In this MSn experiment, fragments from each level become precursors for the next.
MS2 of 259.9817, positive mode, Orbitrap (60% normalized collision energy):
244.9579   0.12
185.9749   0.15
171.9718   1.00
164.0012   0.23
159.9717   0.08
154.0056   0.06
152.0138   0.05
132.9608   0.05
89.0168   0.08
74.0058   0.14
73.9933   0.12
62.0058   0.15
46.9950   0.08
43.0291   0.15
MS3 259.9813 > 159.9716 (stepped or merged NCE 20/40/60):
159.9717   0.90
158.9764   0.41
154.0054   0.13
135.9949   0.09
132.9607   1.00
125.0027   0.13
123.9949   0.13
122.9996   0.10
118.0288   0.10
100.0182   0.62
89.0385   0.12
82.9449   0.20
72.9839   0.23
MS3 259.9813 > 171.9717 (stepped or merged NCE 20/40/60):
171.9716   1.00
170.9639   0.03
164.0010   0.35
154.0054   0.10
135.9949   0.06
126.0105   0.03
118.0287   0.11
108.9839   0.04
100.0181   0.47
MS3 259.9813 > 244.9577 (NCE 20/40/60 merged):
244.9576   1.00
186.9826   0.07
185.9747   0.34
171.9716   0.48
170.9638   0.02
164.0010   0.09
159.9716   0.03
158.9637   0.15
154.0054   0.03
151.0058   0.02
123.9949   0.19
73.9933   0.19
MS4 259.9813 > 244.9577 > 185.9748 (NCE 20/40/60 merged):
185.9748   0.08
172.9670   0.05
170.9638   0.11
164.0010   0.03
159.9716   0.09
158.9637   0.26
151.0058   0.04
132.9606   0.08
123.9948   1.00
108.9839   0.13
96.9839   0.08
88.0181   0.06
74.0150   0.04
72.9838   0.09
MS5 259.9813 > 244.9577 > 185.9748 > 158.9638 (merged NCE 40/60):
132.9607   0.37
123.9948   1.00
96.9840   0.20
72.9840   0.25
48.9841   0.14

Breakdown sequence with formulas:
C9H8Cl2N3S+ -(CH3)-> C8H5Cl2N3S+ -(CHNS)-> C7H4Cl2N2+ -(CHN)-> C6H3Cl2N+
Identify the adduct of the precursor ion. [M+H]+. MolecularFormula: C9H7Cl2N3S. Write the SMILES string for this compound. CSc1n[nH]c(-c2ccc(Cl)cc2Cl)n1.
